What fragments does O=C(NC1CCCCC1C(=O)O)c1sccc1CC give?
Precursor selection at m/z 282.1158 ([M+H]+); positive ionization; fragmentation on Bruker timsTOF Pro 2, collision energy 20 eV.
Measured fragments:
small (below 5%): 266.1020	282.1159 [C14H20NO3S+] | medium (5-30%): 109.0658 [C7H9O+]	126.0923 [C7H12NO+] | large (above 30% of base peak): 139.0222 [C7H7OS+]	264.1057 [C14H18NO2S+]
Collision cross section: 161.8
